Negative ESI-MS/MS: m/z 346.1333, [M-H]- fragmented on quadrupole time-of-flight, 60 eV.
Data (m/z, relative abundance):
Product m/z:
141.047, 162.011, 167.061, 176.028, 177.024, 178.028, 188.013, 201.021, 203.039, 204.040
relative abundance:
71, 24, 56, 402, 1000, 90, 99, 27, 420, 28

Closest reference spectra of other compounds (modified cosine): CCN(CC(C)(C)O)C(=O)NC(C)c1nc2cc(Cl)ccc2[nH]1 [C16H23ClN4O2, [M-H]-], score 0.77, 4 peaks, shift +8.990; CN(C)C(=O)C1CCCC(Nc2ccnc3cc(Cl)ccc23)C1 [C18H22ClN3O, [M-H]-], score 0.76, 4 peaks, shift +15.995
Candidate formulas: C18H22ClN3O2 (+1.5 ppm), C16H18F5N3 (-4.4 ppm), C21H18FN3O (-8.1 ppm), C11H21N7O4S (+8.7 ppm); 63 CHNOPSFCl formulas within 10 ppm
Elemental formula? C18H22ClN3O2
The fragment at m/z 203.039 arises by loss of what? C7H13NO2
Putative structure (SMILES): COCCC(=O)N1CCC(Nc2ccnc3cc(Cl)ccc23)CC1
